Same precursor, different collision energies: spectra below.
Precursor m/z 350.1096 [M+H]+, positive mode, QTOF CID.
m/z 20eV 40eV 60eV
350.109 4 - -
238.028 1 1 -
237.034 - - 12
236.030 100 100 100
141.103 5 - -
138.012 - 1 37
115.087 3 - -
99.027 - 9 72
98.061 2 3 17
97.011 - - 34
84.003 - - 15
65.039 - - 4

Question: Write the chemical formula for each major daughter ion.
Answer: 236.030 C12H11ClNS+; 98.061 C5H8NO+
Question: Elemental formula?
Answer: C17H20ClN3OS
Question: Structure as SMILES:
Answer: c1cc(-c2nc(C)c(C(C)NC(=O)C3CCNC3)s2)ccc1Cl
